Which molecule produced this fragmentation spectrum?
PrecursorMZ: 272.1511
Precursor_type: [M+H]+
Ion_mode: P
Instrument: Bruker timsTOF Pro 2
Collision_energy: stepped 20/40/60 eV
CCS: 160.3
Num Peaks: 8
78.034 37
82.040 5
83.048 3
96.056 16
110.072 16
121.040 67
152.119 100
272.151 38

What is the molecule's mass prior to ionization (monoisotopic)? 271.1433. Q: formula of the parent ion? C14H18N5O+. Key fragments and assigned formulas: 152.119 C8H14N3+; 121.040 C6H5N2O+; 110.072 C5H8N3+; 96.056 C4H6N3+; 78.034 C5H4N+. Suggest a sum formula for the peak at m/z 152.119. C8H14N3+. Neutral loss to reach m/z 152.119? C6H4N2O. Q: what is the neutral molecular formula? C14H17N5O. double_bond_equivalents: 9. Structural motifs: amide; pyridine. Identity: N-(pyridin-2-yl)-5H,6H,7H,8H,9H,10H-[1,2,4]triazolo[4,3-a]azocine-3-carboxamide. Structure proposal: O=C(Nc1ccccn1)c1nnc2n1CCCCCC2.
